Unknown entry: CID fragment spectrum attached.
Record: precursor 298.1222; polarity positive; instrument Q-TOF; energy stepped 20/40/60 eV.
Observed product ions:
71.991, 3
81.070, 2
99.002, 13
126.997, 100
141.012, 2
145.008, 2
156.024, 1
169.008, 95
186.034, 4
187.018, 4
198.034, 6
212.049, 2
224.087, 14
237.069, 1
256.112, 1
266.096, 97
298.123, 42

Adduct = [M+H]+
Neutral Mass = 297.1147
Formula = C13H19N3O3S
Rdbe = 6
Groups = amide; methoxy; thiazole
Smiles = C1CCC(OC)CCN1C(=O)c1csc(NC(C)=O)n1
